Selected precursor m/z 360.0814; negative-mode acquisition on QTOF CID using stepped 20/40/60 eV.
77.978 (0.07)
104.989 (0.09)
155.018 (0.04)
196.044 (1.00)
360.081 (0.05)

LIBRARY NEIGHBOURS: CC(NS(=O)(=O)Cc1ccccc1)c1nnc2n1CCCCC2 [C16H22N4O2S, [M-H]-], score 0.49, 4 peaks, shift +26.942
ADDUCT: [M-H]-
FORMULA: C17H16FN3O3S
FRAGMENTS: 196.044 C9H10NO2S-; 155.018 C7H7O2S-; 104.989 C2H3NO2S-; 77.978 CH2O2S-
SMILES: CC(NS(=O)(=O)Cc1ccccc1)c1nc(-c2ccc(F)cc2)no1
